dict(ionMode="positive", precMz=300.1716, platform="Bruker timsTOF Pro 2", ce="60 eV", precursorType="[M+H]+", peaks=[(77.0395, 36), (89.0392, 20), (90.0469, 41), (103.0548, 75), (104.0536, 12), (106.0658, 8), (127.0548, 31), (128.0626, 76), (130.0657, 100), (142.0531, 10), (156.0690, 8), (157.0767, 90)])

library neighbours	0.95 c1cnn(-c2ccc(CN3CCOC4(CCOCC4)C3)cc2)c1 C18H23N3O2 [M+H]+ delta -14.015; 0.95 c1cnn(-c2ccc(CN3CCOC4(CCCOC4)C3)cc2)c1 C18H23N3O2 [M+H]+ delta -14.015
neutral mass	299.1634
formula	C17H21N3O2
smiles	c1cnn(-c2ccc(CN3CCOCC34CCOC4)cc2)c1
